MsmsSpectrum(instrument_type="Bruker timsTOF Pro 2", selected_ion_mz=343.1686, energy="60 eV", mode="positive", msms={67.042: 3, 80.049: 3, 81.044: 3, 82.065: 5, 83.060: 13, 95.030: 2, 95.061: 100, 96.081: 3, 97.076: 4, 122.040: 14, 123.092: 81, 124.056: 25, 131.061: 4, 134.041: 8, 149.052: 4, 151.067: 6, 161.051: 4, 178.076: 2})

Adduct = [M+H]+
Formula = C17H19FN6O
Smiles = Cc1cc(CC(C)NC(=O)Nc2cnn(-c3ccccc3F)c2)n[nH]1
